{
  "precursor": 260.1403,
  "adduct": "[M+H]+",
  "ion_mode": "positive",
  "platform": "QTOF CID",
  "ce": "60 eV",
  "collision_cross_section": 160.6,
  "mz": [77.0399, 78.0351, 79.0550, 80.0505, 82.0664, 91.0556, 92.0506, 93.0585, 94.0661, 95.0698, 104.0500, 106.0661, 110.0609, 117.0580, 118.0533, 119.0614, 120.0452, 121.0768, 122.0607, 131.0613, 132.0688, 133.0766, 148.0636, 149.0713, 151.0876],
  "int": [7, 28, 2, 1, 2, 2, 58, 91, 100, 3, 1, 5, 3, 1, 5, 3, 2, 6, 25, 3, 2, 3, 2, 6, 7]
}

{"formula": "C14H17N3O2", "smiles": "c1(C(=O)N(C)Cc2c(C)noc2C)ccc(C)nc1"}
